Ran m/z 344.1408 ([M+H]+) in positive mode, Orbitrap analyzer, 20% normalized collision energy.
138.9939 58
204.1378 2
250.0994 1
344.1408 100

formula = C20H22ClNO2
fragments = 138.9939 C7H4ClO+
rdbe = 10
smiles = O=C(c1ccc(Cl)cc1)N1CCC(CCOc2ccccc2)CC1
